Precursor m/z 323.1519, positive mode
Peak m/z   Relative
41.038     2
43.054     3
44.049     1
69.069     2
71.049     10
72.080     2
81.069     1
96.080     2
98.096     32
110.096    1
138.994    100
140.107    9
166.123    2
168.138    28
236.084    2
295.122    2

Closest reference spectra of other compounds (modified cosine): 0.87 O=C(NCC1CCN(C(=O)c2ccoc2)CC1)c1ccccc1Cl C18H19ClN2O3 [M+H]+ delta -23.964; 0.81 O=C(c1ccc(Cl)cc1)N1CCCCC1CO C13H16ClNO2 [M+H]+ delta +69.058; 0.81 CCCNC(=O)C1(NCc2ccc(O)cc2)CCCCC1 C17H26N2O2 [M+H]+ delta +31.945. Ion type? [M+H]+. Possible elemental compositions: C16H23N2O3P (0.0 ppm), C17H23ClN2O2 (-0.6 ppm), C10H23ClN8S (-2.7 ppm), C11H23F4N2O2P (+4.0 ppm), C14H24ClFN2O3 (-4.1 ppm); 18 CHNOPSFCl formulas within 5 ppm. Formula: C17H23ClN2O2. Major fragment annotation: 168.138 C10H18NO+; 140.107 C8H14NO+; 138.994 C7H4ClO+; 98.096 C6H12N+; 71.049 C4H7O+. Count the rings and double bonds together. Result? 7. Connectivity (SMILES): O=C(NCC1CCN(C2CCOC2)CC1)c1ccccc1Cl. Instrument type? Orbitrap ID-X. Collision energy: 60% (normalized).
